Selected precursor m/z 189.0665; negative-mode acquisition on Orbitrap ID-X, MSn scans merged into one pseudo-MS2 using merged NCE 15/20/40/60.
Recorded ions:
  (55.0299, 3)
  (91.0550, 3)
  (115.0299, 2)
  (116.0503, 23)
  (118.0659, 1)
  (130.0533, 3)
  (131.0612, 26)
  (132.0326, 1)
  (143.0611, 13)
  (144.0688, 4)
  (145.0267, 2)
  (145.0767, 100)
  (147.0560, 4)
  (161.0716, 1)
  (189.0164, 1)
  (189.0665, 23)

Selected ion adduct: [M-H]-. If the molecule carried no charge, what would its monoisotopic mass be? 190.0742. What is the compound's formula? C10H10N2O2. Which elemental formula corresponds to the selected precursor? C10H9N2O2-. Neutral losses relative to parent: CO2 (carbon dioxide) to 145.0767. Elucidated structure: Cc1ccc2c(c1)ncn2CC(=O)O.
